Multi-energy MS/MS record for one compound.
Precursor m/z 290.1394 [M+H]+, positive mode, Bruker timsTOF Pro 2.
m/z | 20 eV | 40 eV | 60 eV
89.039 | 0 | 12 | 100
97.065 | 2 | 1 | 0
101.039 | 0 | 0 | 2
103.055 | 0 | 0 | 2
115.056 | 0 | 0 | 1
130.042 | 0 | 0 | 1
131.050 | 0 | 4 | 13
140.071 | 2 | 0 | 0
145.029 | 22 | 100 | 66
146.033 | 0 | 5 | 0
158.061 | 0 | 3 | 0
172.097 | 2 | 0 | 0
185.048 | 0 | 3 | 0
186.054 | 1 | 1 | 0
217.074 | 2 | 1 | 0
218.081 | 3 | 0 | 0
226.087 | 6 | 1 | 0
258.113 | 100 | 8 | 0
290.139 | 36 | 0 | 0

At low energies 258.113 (C15H16NO3+) dominates the spectrum; 89.039 (C7H5+) does so at high energies.
FRAGMENTS: 258.113 C15H16NO3+; 145.029 C9H5O2+; 89.039 C7H5+
FORMULA: C16H19NO4
SMILES: COCC1CC(OC)CN1C(=O)c1cc2ccccc2o1
NAME: (2S,4R)-1-(1-benzofuran-2-carbonyl)-4-methoxy-2-(methoxymethyl)pyrrolidine
